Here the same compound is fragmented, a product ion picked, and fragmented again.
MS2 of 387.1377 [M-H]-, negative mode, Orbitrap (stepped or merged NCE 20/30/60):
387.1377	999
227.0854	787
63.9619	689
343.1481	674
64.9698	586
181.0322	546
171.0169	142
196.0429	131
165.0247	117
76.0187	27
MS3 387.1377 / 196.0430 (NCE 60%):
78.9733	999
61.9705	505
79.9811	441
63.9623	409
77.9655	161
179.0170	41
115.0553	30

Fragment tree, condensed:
C20H23N2O4S-, minus C11H13NO2 gives C9H10NO2S-
Question: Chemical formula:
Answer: C20H24N2O4S
Question: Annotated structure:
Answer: C(CNS(=O)(=O)c1cc(C(=O)O)cc2c1CCC2)(c1ccccc1)N(C)C
